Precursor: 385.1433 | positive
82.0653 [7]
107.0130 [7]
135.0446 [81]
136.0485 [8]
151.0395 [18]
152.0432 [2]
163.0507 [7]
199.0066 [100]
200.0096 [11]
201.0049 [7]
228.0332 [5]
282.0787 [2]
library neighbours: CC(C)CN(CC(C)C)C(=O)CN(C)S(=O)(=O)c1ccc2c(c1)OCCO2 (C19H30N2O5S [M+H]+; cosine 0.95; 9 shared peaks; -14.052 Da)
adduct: [M+H]+
neutral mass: 384.1355
formula: C17H24N2O6S
precursor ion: C17H25N2O6S+
smiles: CCN(CC(=O)O)C1CCN(S(=O)(=O)c2ccc3c(c2)OCCO3)CC1
instrument: Bruker timsTOF Pro 2
collision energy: 40 eV
ccs: 188.8
